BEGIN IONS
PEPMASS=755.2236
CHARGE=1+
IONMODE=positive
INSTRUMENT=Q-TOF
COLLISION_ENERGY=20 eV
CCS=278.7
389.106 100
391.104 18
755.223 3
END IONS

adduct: [2M+Na]+
neutral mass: 366.1169
formula: C18H23ClN2O2S
rdbe: 8
